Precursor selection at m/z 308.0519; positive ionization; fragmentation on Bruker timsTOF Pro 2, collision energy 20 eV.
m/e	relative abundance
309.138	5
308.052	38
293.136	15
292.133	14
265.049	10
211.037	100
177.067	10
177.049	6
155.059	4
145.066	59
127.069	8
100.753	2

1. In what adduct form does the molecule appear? [M+H-NH3]+
2. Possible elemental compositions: C13H16N4O2S2 (-0.9 ppm), C21H12N2S (-2.9 ppm), C20H17ClS (-8.6 ppm); 93 CHNOPSFCl formulas within 10 ppm
3. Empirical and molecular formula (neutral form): C13H16N4O2S2
4. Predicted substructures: amide, imide, urea, thioether, thiophene, pyrimidine
5. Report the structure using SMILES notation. Cc1nc(SCCC(=O)NC(N)=O)c2c(C)c(C)sc2n1
6. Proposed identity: [3-({2,5,6-trimethylthieno[2,3-d]pyrimidin-4-yl}sulfanyl)propanoyl]urea
